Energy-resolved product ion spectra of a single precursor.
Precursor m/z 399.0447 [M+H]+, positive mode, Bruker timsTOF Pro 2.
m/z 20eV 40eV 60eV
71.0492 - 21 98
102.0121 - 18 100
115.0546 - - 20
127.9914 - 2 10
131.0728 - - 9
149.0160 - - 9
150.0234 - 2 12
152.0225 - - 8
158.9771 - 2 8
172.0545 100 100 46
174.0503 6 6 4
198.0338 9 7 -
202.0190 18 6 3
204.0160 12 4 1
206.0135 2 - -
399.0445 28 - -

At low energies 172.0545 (C6H10N3OS+) dominates the spectrum; 102.0121 (C2H4N3S+) does so at high energies.
1. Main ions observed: 202.0190 C9H10Cl2N+; 172.0545 C6H10N3OS+; 150.0234 C9H7Cl+; 115.0546 C9H7+; 102.0121 C2H4N3S+; 71.0492 C4H7O+
2. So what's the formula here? C16H16Cl2N4O2S
3. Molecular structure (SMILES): O=C(Nc1nnc(C2CCCO2)s1)NC1CC1c1c(Cl)cccc1Cl
